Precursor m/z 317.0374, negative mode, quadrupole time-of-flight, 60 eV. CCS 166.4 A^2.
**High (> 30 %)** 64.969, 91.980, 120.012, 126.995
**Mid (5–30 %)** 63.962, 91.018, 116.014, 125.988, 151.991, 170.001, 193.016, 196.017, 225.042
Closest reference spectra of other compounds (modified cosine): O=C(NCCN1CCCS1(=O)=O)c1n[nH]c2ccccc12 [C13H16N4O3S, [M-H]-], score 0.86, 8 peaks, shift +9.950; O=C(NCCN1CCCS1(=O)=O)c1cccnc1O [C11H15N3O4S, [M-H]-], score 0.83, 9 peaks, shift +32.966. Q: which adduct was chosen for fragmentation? [M-H]-. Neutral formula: C12H15ClN2O4S. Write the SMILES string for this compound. C1CCS(=O)(=O)N1CCNC(=O)c1cc(Cl)ccc1O.
